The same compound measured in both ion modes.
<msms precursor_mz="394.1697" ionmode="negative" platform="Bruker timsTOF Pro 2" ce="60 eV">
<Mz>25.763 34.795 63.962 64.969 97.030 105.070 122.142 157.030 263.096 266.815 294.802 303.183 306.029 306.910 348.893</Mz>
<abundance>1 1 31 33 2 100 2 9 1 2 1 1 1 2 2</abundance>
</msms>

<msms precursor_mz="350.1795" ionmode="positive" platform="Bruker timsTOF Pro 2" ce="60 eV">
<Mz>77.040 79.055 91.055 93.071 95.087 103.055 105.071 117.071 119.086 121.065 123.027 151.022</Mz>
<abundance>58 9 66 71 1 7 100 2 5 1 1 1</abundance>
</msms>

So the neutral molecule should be 349.1715 from 394.1697 as [M+HCOO]-, 349.1722 from 350.1795 as [M+H]+.
Elemental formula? C19H27NO3S
For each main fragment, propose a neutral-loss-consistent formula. from the [M+H]+ precursor, 105.071 C8H9+; 93.071 C7H9+; 91.055 C7H7+; 79.055 C6H7+; 77.040 C6H5+
Compound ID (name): N-[2-methyl-1-(2-methylphenyl)propan-2-yl]-6,6-dioxo-6lambda6-thiaspiro[2.5]octane-1-carboxamide
Compound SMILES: Cc1ccccc1CC(C)(C)NC(=O)C1CC12CCS(=O)(=O)CC2
